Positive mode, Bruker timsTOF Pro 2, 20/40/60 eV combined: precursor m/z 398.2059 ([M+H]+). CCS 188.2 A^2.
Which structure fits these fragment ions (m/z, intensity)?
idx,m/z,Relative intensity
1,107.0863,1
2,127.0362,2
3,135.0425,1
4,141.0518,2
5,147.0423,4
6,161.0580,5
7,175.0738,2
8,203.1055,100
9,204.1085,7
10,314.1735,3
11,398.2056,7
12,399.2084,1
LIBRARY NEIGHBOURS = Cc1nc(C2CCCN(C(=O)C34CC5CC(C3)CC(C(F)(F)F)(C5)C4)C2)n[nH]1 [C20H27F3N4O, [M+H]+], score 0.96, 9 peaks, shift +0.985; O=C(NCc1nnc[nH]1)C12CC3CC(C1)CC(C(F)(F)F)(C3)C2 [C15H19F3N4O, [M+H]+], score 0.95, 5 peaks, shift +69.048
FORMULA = C20H26F3N3O2
SMILES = Cc1noc(C2CCCCN2C(=O)C23CC4CC(C2)CC(C(F)(F)F)(C4)C3)n1
NAME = 2-(3-methyl-1,2,4-oxadiazol-5-yl)-1-[3-(trifluoromethyl)adamantane-1-carbonyl]piperidine
